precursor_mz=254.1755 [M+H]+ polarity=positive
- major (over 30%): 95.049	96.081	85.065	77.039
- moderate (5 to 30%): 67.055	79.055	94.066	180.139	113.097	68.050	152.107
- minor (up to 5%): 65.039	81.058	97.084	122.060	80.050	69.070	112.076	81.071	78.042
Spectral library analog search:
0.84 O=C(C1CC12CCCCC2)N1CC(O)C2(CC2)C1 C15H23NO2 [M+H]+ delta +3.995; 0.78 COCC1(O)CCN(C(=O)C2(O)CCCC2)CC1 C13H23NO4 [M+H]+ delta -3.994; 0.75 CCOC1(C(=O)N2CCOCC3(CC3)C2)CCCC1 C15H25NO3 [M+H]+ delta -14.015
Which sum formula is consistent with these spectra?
C14H23NO3
Which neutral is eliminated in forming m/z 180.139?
C3H6O2
SMILES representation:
CCOC1(C(=O)N2CC(O)C3(CC3)C2)CCCC1
MS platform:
Bruker timsTOF Pro 2
CE:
40 eV
Collision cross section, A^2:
158.7
